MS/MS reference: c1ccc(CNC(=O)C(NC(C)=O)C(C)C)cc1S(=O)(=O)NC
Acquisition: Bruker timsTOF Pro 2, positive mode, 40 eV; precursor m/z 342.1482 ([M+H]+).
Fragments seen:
#Product m/z  Relative intensity
72.0813  100
91.0581  4
114.0921  28
114.1064  4
131.0497  3
155.0170  4
184.0436  6
CCS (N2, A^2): 176.2
